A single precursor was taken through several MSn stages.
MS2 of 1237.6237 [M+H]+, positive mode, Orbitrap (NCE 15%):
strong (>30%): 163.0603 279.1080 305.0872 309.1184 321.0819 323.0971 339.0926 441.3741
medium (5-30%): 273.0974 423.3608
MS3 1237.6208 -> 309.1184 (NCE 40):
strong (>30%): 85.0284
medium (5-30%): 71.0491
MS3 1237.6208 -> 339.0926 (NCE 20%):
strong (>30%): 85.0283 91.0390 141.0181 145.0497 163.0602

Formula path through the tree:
C59H97O27+ -(C47H76O18)-> C12H21O9+
{"formula": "C59H96O27", "np_class": "Terpenoids / Triterpenoids / Oleanane triterpenoids", "smiles": "C1(O)C(O)C(C)OC(OC2C(OC3C(O)C(C(=O)O)OC(OC4CCC5(C)C(CCC6(C)C5CCC57OCC8(CCC(C)(C)CC85)C(O)CC67C)C4(C)C)C3OC3OC(CO)C(OC4OCC(O)C(O)C4O)C(O)C3O)OC(CO)C(O)C2O)C1O", "name": "Primulic acid 2"}
